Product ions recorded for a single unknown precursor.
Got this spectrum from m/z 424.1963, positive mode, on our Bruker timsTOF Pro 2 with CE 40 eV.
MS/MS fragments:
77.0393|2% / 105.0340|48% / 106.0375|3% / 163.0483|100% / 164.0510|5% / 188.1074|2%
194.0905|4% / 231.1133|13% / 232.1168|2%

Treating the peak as [M+H]+ leaves a neutral of 424.1963 - 1.0073 = 423.1890 Da.
Of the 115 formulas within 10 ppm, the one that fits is C20H24F3N5O2 (+1.9 ppm, RDBE 10).
Assigned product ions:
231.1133 C13H15N2O2+, loss of C7H10F3N3
194.0905 C7H11F3N3+, loss of C13H14N2O2
163.0483 C6H6F3N2+, loss of C14H19N3O2
105.0340 C7H5O+, loss of C13H20F3N5O; benzoyl
Structural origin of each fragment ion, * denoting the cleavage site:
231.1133 *C(=O)NC1CCCN(C(=O)c2ccccc2)C1
194.0905 *N(C)Cc1cn(C)nc1C(F)(F)F
163.0483 *Cc1cn(C)nc1C(F)(F)F
105.0340 *C(=O)c1ccccc1
Hit: 1-(1-benzoylpiperidin-3-yl)-3-methyl-3-{[1-methyl-3-(trifluoromethyl)-1H-pyrazol-4-yl]methyl}urea, C20H24F3N5O2, FC(F)(F)c1nn(C)cc1CN(C)C(=O)NC1CCCN(C(=O)c2ccccc2)C1
